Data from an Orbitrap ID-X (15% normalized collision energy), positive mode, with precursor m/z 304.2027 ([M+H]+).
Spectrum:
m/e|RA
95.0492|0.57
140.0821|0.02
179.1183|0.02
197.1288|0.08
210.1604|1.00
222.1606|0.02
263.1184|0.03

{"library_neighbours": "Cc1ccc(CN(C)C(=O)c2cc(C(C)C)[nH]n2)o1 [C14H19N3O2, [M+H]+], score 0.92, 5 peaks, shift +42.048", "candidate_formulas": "C10H25N9S (+0.2 ppm), C14H26FN3O3 (-1.3 ppm), C17H25N3O2 (+2.5 ppm), C15H30NO3P (-3.0 ppm), C16H30ClNO2 (-3.6 ppm)", "formula": "C17H25N3O2", "precursor_ion": "C17H26N3O2+", "groups": "amide; furan; pyrazole", "smiles": "CCC(CC)n1nc(C(=O)N(C)Cc2ccc(C)o2)cc1C"}
